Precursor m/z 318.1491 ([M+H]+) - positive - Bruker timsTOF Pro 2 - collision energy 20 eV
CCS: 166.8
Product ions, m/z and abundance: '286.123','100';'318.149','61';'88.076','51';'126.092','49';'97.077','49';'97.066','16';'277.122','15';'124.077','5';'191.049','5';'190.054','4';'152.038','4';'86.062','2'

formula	C13H23N3O4S
smiles	O1CCC2(CCN(S(=O)(=O)N(CCC#N)CCOC)C2)C1
name	3-[(2-methoxyethyl)({2-oxa-7-azaspiro[4.4]nonane-7-sulfonyl})amino]propanenitrile
